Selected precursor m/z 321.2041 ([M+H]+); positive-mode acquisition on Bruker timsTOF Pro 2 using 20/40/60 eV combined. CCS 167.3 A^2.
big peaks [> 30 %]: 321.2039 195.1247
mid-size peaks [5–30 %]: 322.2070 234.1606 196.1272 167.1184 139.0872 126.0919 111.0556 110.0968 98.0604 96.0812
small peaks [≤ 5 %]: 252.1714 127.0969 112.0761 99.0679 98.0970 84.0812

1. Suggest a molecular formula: C15H24N6O2
2. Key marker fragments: 84.0812 = tetrahydropyridinium (piperidine type)
3. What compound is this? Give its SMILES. CN(CCC#N)C(=O)CCN1CCCC(O)(Cn2ccnn2)C1
